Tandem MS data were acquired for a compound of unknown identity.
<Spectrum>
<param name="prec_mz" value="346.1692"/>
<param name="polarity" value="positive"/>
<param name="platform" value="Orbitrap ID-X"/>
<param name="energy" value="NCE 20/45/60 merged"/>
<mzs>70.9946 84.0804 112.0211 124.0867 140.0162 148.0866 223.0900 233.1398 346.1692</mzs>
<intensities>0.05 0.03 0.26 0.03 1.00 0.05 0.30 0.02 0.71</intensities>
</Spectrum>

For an [M+H]+ ion, the uncharged species has mass 346.1692 - 1.0073 = 345.1619 Da.
5 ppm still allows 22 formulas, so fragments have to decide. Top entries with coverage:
C17H23N5OS -1.2 ppm, 100%
C16H27NO5S +2.7 ppm, 77%
C14H24FN5O2S -4.5 ppm, 100%
Fragment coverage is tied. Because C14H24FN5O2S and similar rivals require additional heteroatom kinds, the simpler C17H23N5OS is chosen (-1.2 ppm; RDBE 9).
Sub-formulas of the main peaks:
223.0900 C11H15N2OS+, loss of C6H9N3
148.0866 C8H10N3+, loss of C9H14N2OS
140.0162 C6H6NOS+, loss of C11H18N4
112.0211 C5H6NS+, loss of C12H18N4O
84.0804 C5H10N+, loss of C12H14N4OS; tetrahydropyridinium (piperidine type)
Confirmed: Cc1cnc(N(C)C2CCCN(C(=O)c3sc(C)nc3C)C2)nc1 (C17H23N5OS).
